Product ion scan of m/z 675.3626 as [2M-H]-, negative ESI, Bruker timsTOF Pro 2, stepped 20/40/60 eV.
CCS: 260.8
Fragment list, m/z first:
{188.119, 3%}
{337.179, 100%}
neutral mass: 338.1855
formula: C18H22N6O
smiles: Cc1cc(C(=O)N2CC(c3nc(C4CC4)n[nH]3)C(C3CC3)C2)cnn1
